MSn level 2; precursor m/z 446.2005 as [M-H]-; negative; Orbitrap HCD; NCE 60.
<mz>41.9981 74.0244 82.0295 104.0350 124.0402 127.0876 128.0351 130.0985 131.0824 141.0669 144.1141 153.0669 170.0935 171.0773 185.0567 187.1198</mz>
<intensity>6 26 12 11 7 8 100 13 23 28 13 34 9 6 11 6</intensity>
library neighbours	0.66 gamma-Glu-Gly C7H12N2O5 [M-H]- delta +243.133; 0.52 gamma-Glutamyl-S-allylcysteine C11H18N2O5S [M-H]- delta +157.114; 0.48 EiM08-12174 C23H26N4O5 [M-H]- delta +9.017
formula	C16H29N7O8
smiles	NC(N)=NCCCC(N)C(=O)NCC(=O)NC(CCC(=O)O)C(=O)NC(CO)C(=O)O
name	Arg-gly-glu-ser
